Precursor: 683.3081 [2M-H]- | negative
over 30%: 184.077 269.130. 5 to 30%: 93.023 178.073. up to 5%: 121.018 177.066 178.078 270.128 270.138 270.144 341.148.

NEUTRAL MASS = 342.1580
FORMULA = C19H22N2O4
FRAGMENTS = 269.130 C16H17N2O2-, 184.077 C12H10NO-
GROUPS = carboxylic acid; amide; benzene ring; pyridine
SMILES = c1cccc(COc2ccc(C(=O)N(CCC(=O)O)C(C)C)cn2)c1
INSTRUMENT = Bruker timsTOF Pro 2
COLLISION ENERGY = 60 eV
CCS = 263.1
